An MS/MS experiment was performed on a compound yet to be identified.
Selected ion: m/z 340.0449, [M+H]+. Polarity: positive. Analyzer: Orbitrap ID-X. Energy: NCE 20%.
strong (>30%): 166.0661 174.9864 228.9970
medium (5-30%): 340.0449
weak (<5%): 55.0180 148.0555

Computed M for [M+H]+: 340.0449 - 1.0073 = 339.0376
The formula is C14H15BrFN3O (-1.9 ppm, RDBE 8).
So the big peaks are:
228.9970 C8H10BrN2O+, loss of C6H6FN
174.9864 C5H8BrN2+, loss of C9H8FNO
166.0661 C9H9FNO+, loss of C5H7BrN2
Give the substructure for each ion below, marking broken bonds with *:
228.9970 *C(=O)CCn1nc(C)c(Br)c1C
174.9864 *n1nc(C)c(Br)c1C
166.0661 *CCC(=O)Nc1ccc(F)cc1
Final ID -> Cc1nn(CCC(=O)Nc2ccc(F)cc2)c(C)c1Br | C14H15BrFN3O
